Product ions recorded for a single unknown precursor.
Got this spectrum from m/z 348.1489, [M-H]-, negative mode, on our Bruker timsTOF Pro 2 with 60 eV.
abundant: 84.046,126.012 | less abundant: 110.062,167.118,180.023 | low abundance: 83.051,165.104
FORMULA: C18H24ClN3O2
SMILES: C1(NC(=O)C2CC2)CCN(CCC(=O)Nc2ccc(Cl)cc2)CC1
